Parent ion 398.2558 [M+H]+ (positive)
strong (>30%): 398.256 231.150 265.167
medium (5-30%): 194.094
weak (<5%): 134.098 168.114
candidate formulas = C13H33FN9O2P (+1.6 ppm), C22H31N5O2 (+1.9 ppm), C19H35N5O2S (-6.6 ppm); 35 CHNOPSFCl formulas within 10 ppm
formula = C22H31N5O2
fragments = 265.167 C13H21N4O2+; 231.150 C14H19N2O+; 194.094 C9H12N3O2+
smiles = Cc1noc(C2CCN(C(=O)NCC(C)(C)N3CCc4ccccc4C3)CC2)n1
instrument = Bruker timsTOF Pro 2
collision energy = 20 eV
ccs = 199.5
